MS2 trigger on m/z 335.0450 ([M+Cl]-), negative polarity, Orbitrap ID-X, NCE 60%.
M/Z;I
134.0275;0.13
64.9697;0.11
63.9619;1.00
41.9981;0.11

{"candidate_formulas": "C10H15F3N2O3S (+0.2 ppm), C16H8N6O (-1.2 ppm), C15H18ClFOS (+1.7 ppm), C18H11F3O (-2.0 ppm), C12H19ClF2O2S (-2.1 ppm); 24 CHNOPSFCl formulas within 5 ppm", "formula": "C10H15F3N2O3S", "smiles": "O=C(NCC1(C(F)(F)F)CC1)N1CCS(=O)(=O)CC1"}
